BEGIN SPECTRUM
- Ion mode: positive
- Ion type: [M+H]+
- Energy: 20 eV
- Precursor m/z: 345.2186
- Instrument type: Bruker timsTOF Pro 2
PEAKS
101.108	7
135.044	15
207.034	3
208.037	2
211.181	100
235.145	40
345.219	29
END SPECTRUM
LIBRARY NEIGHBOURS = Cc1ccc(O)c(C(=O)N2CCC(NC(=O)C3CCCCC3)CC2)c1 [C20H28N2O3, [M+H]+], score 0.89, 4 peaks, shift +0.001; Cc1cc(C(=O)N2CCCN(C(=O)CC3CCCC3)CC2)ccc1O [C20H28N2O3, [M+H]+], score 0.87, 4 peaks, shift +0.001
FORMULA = C20H28N2O3
PRECURSOR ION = C20H29N2O3+
FRAGMENTS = 235.145 C13H19N2O2+; 211.181 C12H23N2O+; 135.044 C8H7O2+; 101.108 C5H13N2+
SMILES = Cc1ccc(O)c(C(=O)N2CCCN(C(=O)CC3CCCC3)CC2)c1
NAME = 2-cyclopentyl-1-[4-(2-hydroxy-5-methylbenzoyl)-1,4-diazepan-1-yl]ethan-1-one
